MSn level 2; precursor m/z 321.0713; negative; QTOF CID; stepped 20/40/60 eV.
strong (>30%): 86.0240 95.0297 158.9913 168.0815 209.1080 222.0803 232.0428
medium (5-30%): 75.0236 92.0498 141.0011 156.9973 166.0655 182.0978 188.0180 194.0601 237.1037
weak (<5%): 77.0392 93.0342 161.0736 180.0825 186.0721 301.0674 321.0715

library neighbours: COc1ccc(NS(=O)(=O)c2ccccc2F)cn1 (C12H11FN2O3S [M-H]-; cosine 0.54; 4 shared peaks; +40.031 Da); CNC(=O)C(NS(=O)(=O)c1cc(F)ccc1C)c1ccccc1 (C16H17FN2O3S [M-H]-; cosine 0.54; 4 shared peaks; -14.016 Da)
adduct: [M-H]-
formula: C15H15FN2O3S
smiles: CN(CC(=O)Nc1ccccc1)S(=O)(=O)c1ccccc1F
